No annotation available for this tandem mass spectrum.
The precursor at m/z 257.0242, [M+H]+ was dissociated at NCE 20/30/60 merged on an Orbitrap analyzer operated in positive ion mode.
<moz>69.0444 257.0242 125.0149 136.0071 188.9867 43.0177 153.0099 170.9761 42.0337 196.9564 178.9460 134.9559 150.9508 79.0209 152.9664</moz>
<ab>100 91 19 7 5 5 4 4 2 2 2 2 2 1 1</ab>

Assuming [M+H]+, what neutral mass results? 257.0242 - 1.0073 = 256.0169 Da.
Got 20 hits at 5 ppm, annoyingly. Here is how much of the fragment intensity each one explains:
C10H10ClN2O2P +0.3 ppm, 94%
C11H10Cl2N2O -0.4 ppm, 94%
C9H6ClFN4O2 +2.3 ppm, 94%
C8H6FN4O3P +3.0 ppm, 91%
C7H5FN6O2S -3.7 ppm, 94%
Result: C11H10Cl2N2O (-0.4 ppm, RDBE 7). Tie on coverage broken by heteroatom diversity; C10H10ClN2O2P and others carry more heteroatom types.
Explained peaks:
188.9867 C8H7Cl2O+, loss of C3H4N2
170.9761 C8H5Cl2+, loss of C3H6N2O
153.0099 C8H6ClO+, loss of C3H5ClN2
136.0071 C8H5Cl+, loss of C3H6ClN2O
125.0149 C7H6Cl+, loss of C4H5ClN2O; chlorobenzyl
69.0444 C3H5N2+, loss of C8H6Cl2O
43.0177 C2H3O+, loss of C9H8Cl2N2
Substructures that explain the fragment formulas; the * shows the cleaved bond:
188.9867 *CC(O)c1ccc(Cl)cc1Cl
170.9761 *CC(*)c1ccc(Cl)cc1Cl
69.0444 *n1ccnc1
Hence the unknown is OC(Cn1ccnc1)c1ccc(Cl)cc1Cl, corresponding to C11H10Cl2N2O.
